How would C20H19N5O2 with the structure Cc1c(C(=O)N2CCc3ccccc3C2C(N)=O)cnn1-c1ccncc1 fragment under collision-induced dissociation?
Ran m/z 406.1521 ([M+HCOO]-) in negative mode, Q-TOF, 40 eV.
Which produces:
93.046 | 16 = C5H5N2-; 117.046 | 4 = C7H5N2-; 118.040 | 4 = C6H4N3-; 158.072 | 33 = C9H8N3-; 184.052 | 3 = C10H6N3O-; 199.087 | 13; 201.066 | 3 = C11H9N2O2-; 208.064 | 8 = C11H6N5-; 223.088 | 100 = C14H11N2O-; 317.141 | 44 = C19H17N4O-
Ion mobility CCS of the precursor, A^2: 193.5
